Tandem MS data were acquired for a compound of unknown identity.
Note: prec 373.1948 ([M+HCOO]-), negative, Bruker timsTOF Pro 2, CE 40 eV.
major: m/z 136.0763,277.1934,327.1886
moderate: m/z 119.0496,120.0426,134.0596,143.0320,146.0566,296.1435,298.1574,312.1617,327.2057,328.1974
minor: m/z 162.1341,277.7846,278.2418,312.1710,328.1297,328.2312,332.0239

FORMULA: C17H26F2N2O2
SMILES: CNC(CC(C)(C)C)C(=O)NC(C)c1cccc(OC(F)F)c1
